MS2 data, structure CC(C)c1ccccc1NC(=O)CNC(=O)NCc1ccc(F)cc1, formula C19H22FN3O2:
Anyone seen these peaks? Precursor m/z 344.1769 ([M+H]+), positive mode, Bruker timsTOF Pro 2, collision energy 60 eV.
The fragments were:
m/z = 77.0355 77.0381 79.0555 80.0484 83.0310 91.0546 94.0631 94.0659 103.0547 106.0642 109.0439 120.0453 120.0815 132.0665 132.0710 134.0967 136.1123
RA = 0.03 0.04 0.09 0.03 0.04 0.37 0.06 0.09 0.05 0.11 0.48 0.04 0.39 0.02 0.06 0.25 1.00
annotation = - [C6H5+] - - - [C7H7+] - - [C8H7+] [C7H8N+] [C7H6F+] - - [C8H8N2+] - [C9H12N+] [C9H14N+]
